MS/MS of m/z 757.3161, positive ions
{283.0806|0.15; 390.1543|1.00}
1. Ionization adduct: [2M+Na]+
2. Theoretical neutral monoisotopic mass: 367.1644
3. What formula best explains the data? C19H21N5O3
4. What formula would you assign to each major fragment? 390.1543 C19H21N5NaO3+, 283.0806 C12H12N4NaO3+
5. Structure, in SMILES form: Cc1c(C(=O)NC(C)c2ccn(C)c2)nnn1-c1ccc2c(c1)OCCO2
6. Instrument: Bruker timsTOF Pro 2
7. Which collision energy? 40 eV
8. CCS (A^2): 285.6
